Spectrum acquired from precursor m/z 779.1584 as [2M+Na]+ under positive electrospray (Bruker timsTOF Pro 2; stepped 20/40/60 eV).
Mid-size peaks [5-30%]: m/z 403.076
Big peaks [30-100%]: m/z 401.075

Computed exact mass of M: 378.0850. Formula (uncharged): C18H16F2N2O3S.
